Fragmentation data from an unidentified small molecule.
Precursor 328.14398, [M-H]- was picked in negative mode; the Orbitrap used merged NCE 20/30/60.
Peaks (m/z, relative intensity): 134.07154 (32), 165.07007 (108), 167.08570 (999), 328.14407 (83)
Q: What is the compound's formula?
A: C21H19N3O
Q: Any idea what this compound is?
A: 2,2-diphenyl-N'-[1-(2-pyridinyl)ethylidene]acetohydrazide
Q: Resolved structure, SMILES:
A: CC(=NNC(=O)C(c1ccccc1)c1ccccc1)c1ccccn1
